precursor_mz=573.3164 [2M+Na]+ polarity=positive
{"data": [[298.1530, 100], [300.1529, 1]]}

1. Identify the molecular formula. C15H21N3O2
2. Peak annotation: 298.1530 C15H21N3NaO2+
3. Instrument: Bruker timsTOF Pro 2
4. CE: 20/40/60 eV combined
5. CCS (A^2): 227.6
